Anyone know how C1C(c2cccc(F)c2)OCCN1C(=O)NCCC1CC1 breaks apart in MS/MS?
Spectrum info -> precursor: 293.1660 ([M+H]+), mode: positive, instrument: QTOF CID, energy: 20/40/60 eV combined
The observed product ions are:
# over 30%
182.098 [C10H13FNO+] 208.078 [C11H11FNO2+] 293.167 [C16H22FN2O2+]
# 5 to 30%
109.045 [C7H6F+] 136.056 [C8H7FN+] 137.065 [C8H8FN+] 138.072 [C8H9FN+] 164.088 [C10H11FN+]
